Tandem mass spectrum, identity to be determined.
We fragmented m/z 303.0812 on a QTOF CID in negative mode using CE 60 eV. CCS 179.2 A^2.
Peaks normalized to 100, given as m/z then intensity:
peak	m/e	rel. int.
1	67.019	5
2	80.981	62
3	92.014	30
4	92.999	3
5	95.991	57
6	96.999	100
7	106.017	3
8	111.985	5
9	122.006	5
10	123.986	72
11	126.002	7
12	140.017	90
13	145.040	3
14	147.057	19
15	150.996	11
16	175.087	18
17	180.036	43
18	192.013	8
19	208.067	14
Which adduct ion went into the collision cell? [M-H]-. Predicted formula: C15H16N2O3S. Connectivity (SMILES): O=C(Nc1ccc(C(=O)NCC2CCC2)s1)c1ccco1.
